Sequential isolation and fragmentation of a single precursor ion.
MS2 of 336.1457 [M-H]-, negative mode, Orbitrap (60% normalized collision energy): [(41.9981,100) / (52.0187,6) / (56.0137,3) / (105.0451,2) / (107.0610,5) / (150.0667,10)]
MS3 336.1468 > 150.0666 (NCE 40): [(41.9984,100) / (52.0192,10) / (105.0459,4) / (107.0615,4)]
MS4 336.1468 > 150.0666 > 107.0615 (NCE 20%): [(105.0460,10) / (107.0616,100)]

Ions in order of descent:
C18H18N5O2- -(C11H10N2O)-> C7H8N3O- -(CHNO)-> C6H7N2-
- Molecular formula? C18H19N5O2
- Assigned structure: CC(Cc1nc(-c2ccccc2)no1)NC(=O)c1n[nH]c2c1CCC2
